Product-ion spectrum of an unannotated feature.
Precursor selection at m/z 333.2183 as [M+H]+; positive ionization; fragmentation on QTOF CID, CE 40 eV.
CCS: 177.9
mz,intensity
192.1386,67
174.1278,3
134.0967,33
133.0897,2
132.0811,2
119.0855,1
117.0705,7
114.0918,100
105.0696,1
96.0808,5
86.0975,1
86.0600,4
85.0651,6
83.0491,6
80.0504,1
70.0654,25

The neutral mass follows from [M+H]+ as 333.2183 - 1.0073 = 332.2110 Da.
Accurate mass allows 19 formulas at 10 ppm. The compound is C19H28N2O3 (+3.1 ppm, 7 rings plus double bonds).
Fragment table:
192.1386 C12H18NO+, loss of C7H11NO2
134.0967 C9H12N+, loss of C10H17NO3
117.0705 C9H9+, loss of C10H20N2O3
114.0918 C6H12NO+, loss of C13H17NO2
85.0651 C5H9O+, loss of C14H20N2O2
83.0491 C5H7O+, loss of C14H22N2O2
70.0654 C4H8N+, loss of C15H21NO3
Answer: 1-[5-methyl-2-(2-methylphenyl)morpholin-4-yl]-2-{[(oxolan-2-yl)methyl]amino}ethan-1-one; C19H28N2O3; Cc1ccccc1C1CN(C(=O)CNCC2CCCO2)C(C)CO1
